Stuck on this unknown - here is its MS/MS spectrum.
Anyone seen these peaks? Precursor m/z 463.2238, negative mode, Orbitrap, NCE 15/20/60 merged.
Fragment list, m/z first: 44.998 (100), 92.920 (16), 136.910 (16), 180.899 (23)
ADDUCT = [M+HCOO]-
NEUTRAL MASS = 418.2256
PRECURSOR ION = C27H31N2O5-
FORMULA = C26H30N2O3
RDBE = 13
GROUPS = amide; tertiary amine; benzene ring; morpholine
SMILES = CC(C)Oc1ccc(C(=O)NCC(c2cccc3ccccc23)N2CCOCC2)cc1
